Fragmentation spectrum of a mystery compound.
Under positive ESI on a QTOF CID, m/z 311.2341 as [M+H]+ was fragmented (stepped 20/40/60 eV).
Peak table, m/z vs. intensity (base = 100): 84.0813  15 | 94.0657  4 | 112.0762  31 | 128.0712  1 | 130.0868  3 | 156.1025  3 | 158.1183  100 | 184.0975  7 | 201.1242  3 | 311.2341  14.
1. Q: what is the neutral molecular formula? C17H30N2O3
2. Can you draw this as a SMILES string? CCOC(=O)C1CCN(C(=O)NC2CCCC(C)C2C)CC1
